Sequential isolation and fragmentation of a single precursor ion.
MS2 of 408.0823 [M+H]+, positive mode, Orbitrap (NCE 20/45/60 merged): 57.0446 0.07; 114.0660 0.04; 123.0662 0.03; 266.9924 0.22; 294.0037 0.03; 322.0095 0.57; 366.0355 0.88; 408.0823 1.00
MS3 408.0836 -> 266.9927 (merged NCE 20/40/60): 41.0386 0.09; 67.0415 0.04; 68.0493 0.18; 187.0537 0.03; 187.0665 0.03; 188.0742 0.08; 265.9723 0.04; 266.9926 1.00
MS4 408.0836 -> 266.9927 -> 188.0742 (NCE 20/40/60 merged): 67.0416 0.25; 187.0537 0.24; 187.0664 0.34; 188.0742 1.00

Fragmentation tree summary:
C17H20BrFN5O+ -(C6H11N3O)-> C11H9BrFN2+ -(Br)-> C11H9FN2+
formula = C17H19BrFN5O
smiles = Cc1nc(-c2cn(CCO)c(-c3ccc(Br)cc3F)n2)n(C(C)C)n1
